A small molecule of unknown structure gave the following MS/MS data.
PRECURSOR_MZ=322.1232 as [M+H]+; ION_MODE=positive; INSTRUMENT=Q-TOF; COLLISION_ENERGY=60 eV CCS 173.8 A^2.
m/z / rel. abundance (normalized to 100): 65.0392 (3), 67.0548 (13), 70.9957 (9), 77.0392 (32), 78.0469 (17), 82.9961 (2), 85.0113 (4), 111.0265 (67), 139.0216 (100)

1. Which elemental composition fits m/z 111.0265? C6H7S+
2. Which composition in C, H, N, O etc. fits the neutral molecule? C15H19N3O3S
3. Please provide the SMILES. COC1CC(c2nnc(C)o2)N(C(=O)c2cc(C)sc2C)C1
4. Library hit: 2-[(2R,4S)-1-(2,5-dimethylthiophene-3-carbonyl)-4-methoxypyrrolidin-2-yl]-5-methyl-1,3,4-oxadiazole
